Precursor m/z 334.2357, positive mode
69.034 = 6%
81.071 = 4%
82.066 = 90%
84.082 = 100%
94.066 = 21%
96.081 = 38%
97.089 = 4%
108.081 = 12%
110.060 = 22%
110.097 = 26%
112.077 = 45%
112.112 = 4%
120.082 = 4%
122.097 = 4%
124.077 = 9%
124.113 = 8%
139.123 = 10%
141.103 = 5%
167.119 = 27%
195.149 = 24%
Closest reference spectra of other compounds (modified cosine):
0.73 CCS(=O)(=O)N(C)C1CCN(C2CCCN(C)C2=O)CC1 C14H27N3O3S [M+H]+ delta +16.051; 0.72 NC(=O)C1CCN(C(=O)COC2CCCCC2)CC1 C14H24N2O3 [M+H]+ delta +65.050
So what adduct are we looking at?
[M+H]+
Candidate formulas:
C13H28FN7O2 (-1.3 ppm), C16H27N7O (+2.1 ppm), C13H31N7OS (-8.0 ppm); 14 CHNOPSFCl formulas within 10 ppm
Which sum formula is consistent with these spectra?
C16H27N7O
Precursor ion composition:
C16H28N7O+
Rings/DBs:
7
Does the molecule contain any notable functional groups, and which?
amide, tertiary amine, pyrrolidine
Enter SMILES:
CN1CCC(C(=O)N2CCC3(CCN(Cc4nnn(C)n4)C3)C2)C1
Instrument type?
Bruker timsTOF Pro 2
Which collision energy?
60 eV
Collision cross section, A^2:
179.2
